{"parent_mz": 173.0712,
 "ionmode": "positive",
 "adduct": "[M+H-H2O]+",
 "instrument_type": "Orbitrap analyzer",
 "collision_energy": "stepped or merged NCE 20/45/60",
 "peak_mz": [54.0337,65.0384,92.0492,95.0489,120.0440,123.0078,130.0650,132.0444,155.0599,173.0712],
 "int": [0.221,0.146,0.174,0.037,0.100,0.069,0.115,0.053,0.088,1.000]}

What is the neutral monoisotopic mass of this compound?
190.0742
Candidate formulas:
C10H10N2O2 (+1.4 ppm), C7H11FN2O3 (-4.6 ppm)
What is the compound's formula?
C10H10N2O2
Give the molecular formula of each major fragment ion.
155.0599 C10H7N2+
Hydrogen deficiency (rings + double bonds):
7
Compound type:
Diazanaphthalenes / Benzodiazines
Library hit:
Chrysogine
Inferred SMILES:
c1(C(C)O)nc(=O)c2ccccc2[nH]1
